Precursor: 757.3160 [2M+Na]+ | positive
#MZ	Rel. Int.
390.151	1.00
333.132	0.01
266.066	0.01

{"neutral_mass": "367.1620", "formula": "C17H20F3N5O", "fragments": "390.151 C17H20F3N5NaO+", "instrument": "Bruker timsTOF Pro 2", "collision_energy": "stepped 20/40/60 eV", "ccs": "256.9"}
